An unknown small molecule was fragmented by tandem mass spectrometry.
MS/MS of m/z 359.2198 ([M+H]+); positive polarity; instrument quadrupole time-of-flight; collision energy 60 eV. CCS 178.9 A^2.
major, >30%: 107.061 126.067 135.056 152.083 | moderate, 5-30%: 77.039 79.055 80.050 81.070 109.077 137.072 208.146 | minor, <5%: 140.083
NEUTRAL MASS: 358.2117
PRECURSOR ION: C18H27N6O2+
FRAGMENTS: 135.056 C7H7N2O+; 126.067 C5H8N3O+; 107.061 C6H7N2+
FORMULA: C18H26N6O2
GROUPS: amide
SMILES: Cc1cc(C(=O)NC2CCCCC2Cc2nn(C)c(=O)n2C)c(C)nn1
